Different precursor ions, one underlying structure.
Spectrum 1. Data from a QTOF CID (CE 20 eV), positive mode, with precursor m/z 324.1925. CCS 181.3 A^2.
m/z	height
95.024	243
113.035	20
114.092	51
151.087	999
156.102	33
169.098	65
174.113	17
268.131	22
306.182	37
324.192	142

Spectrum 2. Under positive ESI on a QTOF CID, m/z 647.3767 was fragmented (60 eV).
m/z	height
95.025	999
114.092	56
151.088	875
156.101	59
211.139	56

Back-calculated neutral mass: 323.1852 from 324.1925 as [M+H]+, 323.1847 from 647.3767 as [2M+H]+.
Question: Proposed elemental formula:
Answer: C16H25N3O4
Question: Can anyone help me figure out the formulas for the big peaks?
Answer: from the [2M+H]+ precursor, 156.101 C8H14NO2+; 151.088 C8H11N2O+; 114.092 C6H12NO+; 95.025 C4H3N2O+
Question: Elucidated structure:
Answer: CC(C)(C)n1cc(C(=O)N(CCC(=O)O)C2CCOCC2)cn1
